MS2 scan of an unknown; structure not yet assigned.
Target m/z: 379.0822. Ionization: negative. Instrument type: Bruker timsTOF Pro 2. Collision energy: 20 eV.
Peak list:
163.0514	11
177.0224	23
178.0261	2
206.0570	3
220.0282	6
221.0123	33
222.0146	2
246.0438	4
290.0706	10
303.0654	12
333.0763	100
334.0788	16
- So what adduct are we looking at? [M+HCOO]-
- What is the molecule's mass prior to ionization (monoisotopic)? 334.0833
- Assign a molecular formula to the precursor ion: C16H16ClN4O5-
- Top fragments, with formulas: 333.0763 C15H14ClN4O3-, 303.0654 C14H12ClN4O2-, 177.0224 C9H6ClN2-
- m/z 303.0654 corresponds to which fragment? C14H12ClN4O2-
- Losses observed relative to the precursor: CH2O2 (formic acid from the adduct) to 333.0763
- Which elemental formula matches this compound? C15H15ClN4O3
- Rings/DBs: 10
- Which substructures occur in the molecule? amide, benzene ring, morpholine, pyrazole, aryl chloride
- Write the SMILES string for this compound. NC(=O)C1COCCN1C(=O)c1cnn(-c2cccc(Cl)c2)c1
